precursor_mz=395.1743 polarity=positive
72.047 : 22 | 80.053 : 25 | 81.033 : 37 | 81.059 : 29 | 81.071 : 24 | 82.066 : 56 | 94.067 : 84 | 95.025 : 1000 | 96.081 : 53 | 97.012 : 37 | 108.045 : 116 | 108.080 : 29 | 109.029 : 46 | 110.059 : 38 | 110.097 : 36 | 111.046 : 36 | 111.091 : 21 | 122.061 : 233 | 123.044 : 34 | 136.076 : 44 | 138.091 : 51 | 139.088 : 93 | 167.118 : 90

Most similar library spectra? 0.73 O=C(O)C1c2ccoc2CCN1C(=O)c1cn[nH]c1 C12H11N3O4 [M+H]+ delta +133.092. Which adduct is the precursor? [M+H]+. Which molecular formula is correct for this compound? C18H26N4O4S. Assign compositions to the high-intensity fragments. 167.118 C9H15N2O+; 108.045 C6H6NO+; 95.025 C4H3N2O+. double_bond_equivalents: 8. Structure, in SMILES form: CN(C)C(=O)C1CCS(=O)(=O)C12CN(C(=O)c1ccnn1C1CCCC1)C2. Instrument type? Bruker timsTOF Pro 2. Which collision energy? 60 eV. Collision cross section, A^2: 289.4.
